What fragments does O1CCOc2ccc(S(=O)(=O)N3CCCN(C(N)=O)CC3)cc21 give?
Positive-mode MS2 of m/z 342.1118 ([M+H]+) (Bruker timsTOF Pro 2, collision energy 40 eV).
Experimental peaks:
mz,intensity
99.0916,34
107.0130,139
126.0787,61
135.0444,999
151.0395,188
163.0426,195
183.0112,38
199.0064,486
201.0046,31
299.1071,35
CCS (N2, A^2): 174.7
